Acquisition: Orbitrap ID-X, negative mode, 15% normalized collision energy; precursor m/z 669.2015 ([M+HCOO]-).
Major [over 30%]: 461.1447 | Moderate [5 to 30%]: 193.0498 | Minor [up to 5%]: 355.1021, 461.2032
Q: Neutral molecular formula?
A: C29H36O15
Q: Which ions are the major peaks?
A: 461.1447 C23H25O10-, 355.1021 C16H19O9-, 193.0498 C10H9O4-
Q: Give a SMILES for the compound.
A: COc1cc(C=CC(=O)OCc2ccc(OC3OC(CO)C(O)C(O)C3O)cc2)ccc1OC1OC(CO)C(O)C(O)C1O
Q: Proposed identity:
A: Bletilloside A
